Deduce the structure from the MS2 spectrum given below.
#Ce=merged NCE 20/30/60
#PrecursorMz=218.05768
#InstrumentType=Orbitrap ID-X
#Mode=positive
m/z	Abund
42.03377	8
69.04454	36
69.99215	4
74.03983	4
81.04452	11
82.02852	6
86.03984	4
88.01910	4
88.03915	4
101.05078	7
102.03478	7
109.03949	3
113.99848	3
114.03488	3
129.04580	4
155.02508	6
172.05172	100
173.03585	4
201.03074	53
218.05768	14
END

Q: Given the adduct [M+H]+, what is the neutral mass? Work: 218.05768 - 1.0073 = 217.0504 Da.
Even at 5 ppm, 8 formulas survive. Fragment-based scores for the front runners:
C8H12NO4P 0.0 ppm, 66%
C7H14ClF2NS +0.2 ppm, 24%
C9H12ClNO3 -0.8 ppm, 28%
C7H8FN3O4 +2.4 ppm, 100%
C5H10F3N3OS +3.4 ppm, 46%
The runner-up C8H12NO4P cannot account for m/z 69.04454, which C7H8FN3O4 explains as C3H5N2+.
Given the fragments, C7H8FN3O4 is the most plausible formula (+2.4 ppm; RDBE 5).
What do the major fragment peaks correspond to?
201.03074 C7H6FN2O4+, loss of ammonia (H3N)
172.05172 C6H7FN3O2+, loss of formic acid (or H2O + CO) (CH2O2)
81.04452 C4H5N2+, loss of C3H4FNO4
69.04454 C3H5N2+, loss of C4H4FNO4
42.03377 C2H4N+, loss of C5H5FN2O4
Fragment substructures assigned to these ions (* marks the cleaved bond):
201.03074 *C(Cn1cc(F)c(=O)[nH]c1=O)C(=O)O
172.05172 *C(N)Cn1cc(F)c(=O)[nH]c1=O
The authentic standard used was (S)-(-)-5-fluorowillardiine, C7H8FN3O4, SMILES [nH]1c(=O)c(F)cn(CC(N)C(=O)O)c1=O.
